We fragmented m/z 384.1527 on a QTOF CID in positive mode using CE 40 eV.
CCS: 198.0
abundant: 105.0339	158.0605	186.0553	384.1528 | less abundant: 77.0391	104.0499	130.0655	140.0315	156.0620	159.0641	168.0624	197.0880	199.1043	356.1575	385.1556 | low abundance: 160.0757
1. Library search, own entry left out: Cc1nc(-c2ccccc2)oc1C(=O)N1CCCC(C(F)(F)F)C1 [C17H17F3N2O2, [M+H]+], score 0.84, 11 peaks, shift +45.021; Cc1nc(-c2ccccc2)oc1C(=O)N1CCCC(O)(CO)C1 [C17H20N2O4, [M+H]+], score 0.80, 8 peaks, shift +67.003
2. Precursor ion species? [M+H]+
3. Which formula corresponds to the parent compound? C21H19F2N3O2
4. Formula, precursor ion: C21H20F2N3O2+
5. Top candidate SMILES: C1CN(c2cc(F)ccc2F)CCN1C(=O)c1oc(-c2ccccc2)nc1C
